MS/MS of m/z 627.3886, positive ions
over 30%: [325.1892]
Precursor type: [2M+Na]+. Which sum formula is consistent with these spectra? C18H26N2O2. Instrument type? Bruker timsTOF Pro 2. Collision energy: stepped 20/40/60 eV. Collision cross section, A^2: 254.1.
